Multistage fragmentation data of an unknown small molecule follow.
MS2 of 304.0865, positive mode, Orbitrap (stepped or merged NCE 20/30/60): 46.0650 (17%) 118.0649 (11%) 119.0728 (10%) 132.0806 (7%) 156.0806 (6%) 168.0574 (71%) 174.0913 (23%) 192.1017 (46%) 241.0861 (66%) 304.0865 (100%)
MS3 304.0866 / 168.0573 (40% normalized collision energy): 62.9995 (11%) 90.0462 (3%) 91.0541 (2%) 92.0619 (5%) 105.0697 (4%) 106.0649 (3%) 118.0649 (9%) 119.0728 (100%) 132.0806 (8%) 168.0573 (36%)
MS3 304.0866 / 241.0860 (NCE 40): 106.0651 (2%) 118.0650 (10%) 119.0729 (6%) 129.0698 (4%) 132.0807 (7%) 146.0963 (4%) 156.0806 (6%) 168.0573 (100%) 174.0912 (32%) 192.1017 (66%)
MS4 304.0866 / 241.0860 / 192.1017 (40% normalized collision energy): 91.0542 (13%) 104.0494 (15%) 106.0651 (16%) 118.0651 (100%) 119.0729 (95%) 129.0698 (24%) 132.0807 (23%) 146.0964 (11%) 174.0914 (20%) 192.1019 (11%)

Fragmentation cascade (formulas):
C14H20Cl2NO2+, minus C5H9ClO2 gives C9H11ClN+
C14H20Cl2NO2+, minus C2H4Cl gives C12H16ClNO2+, minus CH2Cl gives C11H14NO2+
Adduct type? [M+H]+
Formula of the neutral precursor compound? C14H19Cl2NO2
Classification: Organic nitrogen compounds > Organonitrogen compounds > Nitrogen mustard compounds
Which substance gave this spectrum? chlorambucil
Putative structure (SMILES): O=C(O)CCCc1ccc(N(CCCl)CCCl)cc1
